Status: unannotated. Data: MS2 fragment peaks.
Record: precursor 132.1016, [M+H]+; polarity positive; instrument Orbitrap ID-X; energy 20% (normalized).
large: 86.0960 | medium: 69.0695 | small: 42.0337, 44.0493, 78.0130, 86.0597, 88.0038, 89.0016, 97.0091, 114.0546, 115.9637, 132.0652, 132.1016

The [M+H]+ assignment implies a neutral mass of 132.1016 - 1.0073 = 131.0943 Da.
Single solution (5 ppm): C6H13NO2, -2.3 ppm, RDBE 1.
MS2 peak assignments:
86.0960 C5H12N+, loss of formic acid (or H2O + CO) (CH2O2); leucine/isoleucine immonium
69.0695 C5H9+, loss of CH5NO2
44.0493 C2H6N+, loss of C4H8O2
Q: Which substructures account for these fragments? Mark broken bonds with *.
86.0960 *C(N)C(C)CC
69.0695 *C(*)C(C)CC
Biosynthetic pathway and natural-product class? Amino acids and Peptides; Small peptides
Match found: C6H13NO2 / CCC(C)C(N)C(=O)O
